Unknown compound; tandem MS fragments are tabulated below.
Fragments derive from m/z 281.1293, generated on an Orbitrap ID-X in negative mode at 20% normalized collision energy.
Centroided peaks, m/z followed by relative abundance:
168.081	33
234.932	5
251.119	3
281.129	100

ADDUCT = [M-H]-
NEUTRAL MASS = 282.1368
PRECURSOR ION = C17H17N2O2-
FRAGMENTS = 168.081 C12H10N-
FORMULA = C17H18N2O2
RDBE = 10
GROUPS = amide, benzene ring, pyridine
SMILES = c1ccc(C)cc1-c1cncc(C(=O)NC2CCOC2)c1
NAME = 5-(3-methylphenyl)-N-(oxolan-3-yl)pyridine-3-carboxamide
